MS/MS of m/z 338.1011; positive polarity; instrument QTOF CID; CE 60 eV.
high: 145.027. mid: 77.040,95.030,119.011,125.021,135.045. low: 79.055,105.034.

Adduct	[M+H]+
Formula	C17H14F3NO3
Smiles	CN(Cc1cc(F)c(F)c(F)c1)C(=O)Cc1ccc2c(c1)OCO2
